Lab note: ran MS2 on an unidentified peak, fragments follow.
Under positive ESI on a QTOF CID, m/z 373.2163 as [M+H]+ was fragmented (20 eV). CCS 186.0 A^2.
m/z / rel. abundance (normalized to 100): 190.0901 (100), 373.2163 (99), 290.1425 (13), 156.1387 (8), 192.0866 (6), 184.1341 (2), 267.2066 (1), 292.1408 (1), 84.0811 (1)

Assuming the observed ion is [M+H]+, M is 373.2163 - 1.0073 = 372.2090 Da.
My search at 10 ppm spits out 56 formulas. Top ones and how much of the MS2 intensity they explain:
C11H32N8O2S2 +0.2 ppm, 99%
C16H26F2N6O2 +1.3 ppm, 99%
C18H32N2O4S +2.0 ppm, 99%
C19H25FN6O +4.4 ppm, 99%
Fragment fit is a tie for C18H32N2O4S and C11H32N8O2S2. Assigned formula C18H32N2O4S (+2.0 ppm, RDBE 4).
Annotated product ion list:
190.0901 C8H16NO2S+, loss of C10H17NO2
156.1387 C9H18NO+, loss of C9H15NO3S
Annotated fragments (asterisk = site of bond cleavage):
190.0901 *C1CCCCN1S(=O)(=O)CCC
156.1387 *N1CCCC2(CCOCC2)C1
Match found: C18H32N2O4S / CCCS(=O)(=O)N1CCCCC1C(=O)N1CCCC2(CCOCC2)C1
